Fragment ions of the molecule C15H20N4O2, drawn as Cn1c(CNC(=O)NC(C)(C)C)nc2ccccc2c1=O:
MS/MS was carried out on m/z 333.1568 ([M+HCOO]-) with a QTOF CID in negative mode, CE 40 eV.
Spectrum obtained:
159.056 100
188.083 63
102.034 19
214.065 2
